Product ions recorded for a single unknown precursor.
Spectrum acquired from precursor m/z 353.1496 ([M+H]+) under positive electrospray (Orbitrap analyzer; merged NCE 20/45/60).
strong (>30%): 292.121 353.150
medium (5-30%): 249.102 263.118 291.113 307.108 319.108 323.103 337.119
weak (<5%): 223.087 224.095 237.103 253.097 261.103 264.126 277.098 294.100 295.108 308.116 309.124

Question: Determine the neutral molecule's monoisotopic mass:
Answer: 352.1423
Question: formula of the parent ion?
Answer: C20H21N2O4+
Question: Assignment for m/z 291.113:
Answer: C18H15N2O2+
Question: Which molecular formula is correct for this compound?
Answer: C20H20N2O4
Question: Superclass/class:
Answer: Phenylpyridines
Question: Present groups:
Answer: phenol; methoxy; aniline nitrogen; benzene ring; pyridine
Question: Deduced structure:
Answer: Nc1ncc(-c2cccc(O)c2)cc1-c1cc(OC)c(OC)c(OC)c1
